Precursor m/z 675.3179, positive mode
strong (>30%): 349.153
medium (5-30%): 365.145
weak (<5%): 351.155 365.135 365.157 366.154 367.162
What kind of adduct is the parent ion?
[2M+Na]+
Monoisotopic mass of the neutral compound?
326.1630
MolecularFormula:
C19H22N2O3
Q: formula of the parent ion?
C38H44N4NaO6+
Instrument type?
Bruker timsTOF Pro 2
Collision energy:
20/40/60 eV combined
Collision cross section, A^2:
251.9
